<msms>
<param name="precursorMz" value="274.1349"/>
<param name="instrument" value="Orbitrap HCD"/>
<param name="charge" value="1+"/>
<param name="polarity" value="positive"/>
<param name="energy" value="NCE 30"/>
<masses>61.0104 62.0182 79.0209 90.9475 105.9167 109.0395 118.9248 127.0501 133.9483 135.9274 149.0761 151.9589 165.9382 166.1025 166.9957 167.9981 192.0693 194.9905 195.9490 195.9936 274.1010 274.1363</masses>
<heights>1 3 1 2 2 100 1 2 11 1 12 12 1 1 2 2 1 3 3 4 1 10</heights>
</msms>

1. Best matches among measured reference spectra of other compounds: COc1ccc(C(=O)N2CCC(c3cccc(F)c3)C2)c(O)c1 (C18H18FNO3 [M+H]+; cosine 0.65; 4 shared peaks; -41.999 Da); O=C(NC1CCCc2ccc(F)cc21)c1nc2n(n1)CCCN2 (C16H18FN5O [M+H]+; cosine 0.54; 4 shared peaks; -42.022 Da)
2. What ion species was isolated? [M+H]+
3. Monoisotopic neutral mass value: 273.1277
4. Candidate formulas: C15H16FN3O (-0.4 ppm), C7H18ClF2N7 (-1.5 ppm), C17H20ClN (-2.9 ppm), C18H15N3 (+3.8 ppm); 7 CHNOPSFCl formulas within 5 ppm
5. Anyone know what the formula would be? C15H16FN3O
6. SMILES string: Cn1cc(C(=O)N2CCCC2c2cccc(F)c2)cn1
